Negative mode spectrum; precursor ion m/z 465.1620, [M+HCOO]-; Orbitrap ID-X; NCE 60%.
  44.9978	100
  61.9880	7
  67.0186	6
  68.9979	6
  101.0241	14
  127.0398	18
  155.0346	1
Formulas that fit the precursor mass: C19H33Cl2F3S (+1.4 ppm), C18H28O11 (+1.5 ppm), C13H33N4O5PS2 (+1.9 ppm); 89 CHNOPSFCl formulas within 5 ppm
Neutral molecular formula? C18H28O11
Label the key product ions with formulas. 127.0398 C6H7O3-, 101.0241 C4H5O3-, 44.9978 CHO2-
Unsaturation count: 5
SMILES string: COC(=O)C1=COC(OC2OC(CO)C(O)C(O)C2O)C2C(C)OC(OC)CC12
Which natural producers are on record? Cornus officinalis, Sarracenia purpurea, Sarracenia alata
